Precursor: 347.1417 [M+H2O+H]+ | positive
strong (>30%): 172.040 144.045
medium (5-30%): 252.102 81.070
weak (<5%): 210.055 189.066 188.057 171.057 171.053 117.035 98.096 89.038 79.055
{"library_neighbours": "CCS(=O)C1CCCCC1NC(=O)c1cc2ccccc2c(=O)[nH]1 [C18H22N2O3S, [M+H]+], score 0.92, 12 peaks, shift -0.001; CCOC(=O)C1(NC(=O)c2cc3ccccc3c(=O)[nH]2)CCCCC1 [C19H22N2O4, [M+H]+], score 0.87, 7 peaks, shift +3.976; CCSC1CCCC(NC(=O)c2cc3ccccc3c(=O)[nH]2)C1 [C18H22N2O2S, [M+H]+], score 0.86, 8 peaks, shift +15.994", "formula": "C18H17FN2O3", "fragments": "252.102 C16H14NO2+, 188.057 C10H8N2O2+, 172.040 C10H6NO2+, 144.045 C9H6NO+, 81.070 C6H9+", "smiles": "O=C1NCCN(C(=O)c2cccc(CO)c2)C1c1ccccc1F", "instrument": "Bruker timsTOF Pro 2", "collision_energy": "40 eV", "ccs": "181.4"}
